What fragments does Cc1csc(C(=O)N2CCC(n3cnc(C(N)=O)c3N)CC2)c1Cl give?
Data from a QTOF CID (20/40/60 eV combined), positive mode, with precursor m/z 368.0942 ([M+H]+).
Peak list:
m/e          INTENSITY
=========================
158.967      100
351.068      51
242.041      11
110.035      4
368.094      4
130.972      2
CCS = 187.7
